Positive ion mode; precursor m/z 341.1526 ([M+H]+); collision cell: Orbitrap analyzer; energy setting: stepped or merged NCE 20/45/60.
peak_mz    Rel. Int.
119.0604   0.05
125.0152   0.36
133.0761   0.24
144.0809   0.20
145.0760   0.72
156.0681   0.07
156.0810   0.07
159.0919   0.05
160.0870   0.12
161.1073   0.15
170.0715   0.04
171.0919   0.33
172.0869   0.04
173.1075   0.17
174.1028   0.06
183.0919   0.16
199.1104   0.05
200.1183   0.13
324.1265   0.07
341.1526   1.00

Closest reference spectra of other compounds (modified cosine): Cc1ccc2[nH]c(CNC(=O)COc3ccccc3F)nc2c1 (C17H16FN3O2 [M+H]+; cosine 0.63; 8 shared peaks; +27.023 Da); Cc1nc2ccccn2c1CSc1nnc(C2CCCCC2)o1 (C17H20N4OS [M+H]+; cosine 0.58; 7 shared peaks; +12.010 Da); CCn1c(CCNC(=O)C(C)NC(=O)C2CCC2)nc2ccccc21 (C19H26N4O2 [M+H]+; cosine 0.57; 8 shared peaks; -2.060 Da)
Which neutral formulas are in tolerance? C11H22ClF5N4 (0.0 ppm), C19H21ClN4 (-0.4 ppm), C15H27F2O2PS (+4.6 ppm); 31 CHNOPSFCl formulas within 5 ppm
Formula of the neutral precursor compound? C19H21ClN4
Fragment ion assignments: 183.0919 C12H11N2+; 173.1075 C11H13N2+; 171.0919 C11H11N2+; 161.1073 C10H13N2+; 145.0760 C9H9N2+; 144.0809 C10H10N+; 133.0761 C8H9N2+; 125.0152 C7H6Cl+
Lost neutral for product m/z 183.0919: C7H11ClN2
Which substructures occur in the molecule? secondary amine; aniline nitrogen; benzene ring; piperidine; aryl chloride
SMILES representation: Clc1cccc(CN=C2Nc3ccccc3NC23CCNCC3)c1
Structure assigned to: Liproxstatin-1
